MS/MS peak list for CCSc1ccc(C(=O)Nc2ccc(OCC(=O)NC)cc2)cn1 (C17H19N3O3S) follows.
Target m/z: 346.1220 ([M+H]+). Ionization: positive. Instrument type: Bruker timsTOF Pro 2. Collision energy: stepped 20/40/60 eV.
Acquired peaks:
[110.007, 13]
[138.002, 22]
[139.046, 9]
[166.033, 54]
[247.055, 5]
[275.086, 8]
[287.086, 5]
[346.124, 100]
Ion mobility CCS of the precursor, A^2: 176.6
